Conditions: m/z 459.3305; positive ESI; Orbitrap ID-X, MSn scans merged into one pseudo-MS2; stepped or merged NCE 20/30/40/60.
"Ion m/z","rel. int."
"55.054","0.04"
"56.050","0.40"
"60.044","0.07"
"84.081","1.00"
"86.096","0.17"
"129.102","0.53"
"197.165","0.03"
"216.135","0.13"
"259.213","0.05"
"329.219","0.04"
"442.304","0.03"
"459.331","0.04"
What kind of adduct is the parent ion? [M+H]+
Exact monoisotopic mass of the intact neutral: 458.3217
Which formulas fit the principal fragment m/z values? 329.219 C15H29N4O4+, 259.213 C12H27N4O2+, 216.135 C9H18N3O3+, 129.102 C6H13N2O+, 86.096 C5H12N+, 84.081 C5H10N+, 60.044 C2H6NO+, 56.050 C3H6N+
Give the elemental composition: C21H42N6O5
Sum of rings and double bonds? 4
Tentative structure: CC(C)CC(N)C(=O)NC(CO)C(=O)NC(CCCCN)C(=O)NC(CC(C)C)C(N)=O
Compound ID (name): LSKL, Inhibitor of Thrombospondin (TSP-1)
